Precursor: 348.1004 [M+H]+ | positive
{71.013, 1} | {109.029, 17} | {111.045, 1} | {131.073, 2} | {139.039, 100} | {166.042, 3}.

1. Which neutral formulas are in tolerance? C11H15ClF5N5 (-1.4 ppm), C18H18ClNO4 (+2.0 ppm), C19H19ClFNS (+5.9 ppm), C17H13N7S (-6.3 ppm), C15H22ClNO4S (-7.7 ppm); 88 CHNOPSFCl formulas within 10 ppm
2. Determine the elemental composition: C18H18ClNO4
3. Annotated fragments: 139.039 C7H7O3+; 109.029 C6H5O2+
4. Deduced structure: Cc1occc(=O)c1OCC(=O)N1CC(C)(C)c2ccc(Cl)cc21
5. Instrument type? Bruker timsTOF Pro 2
6. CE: 60 eV
7. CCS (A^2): 182.3
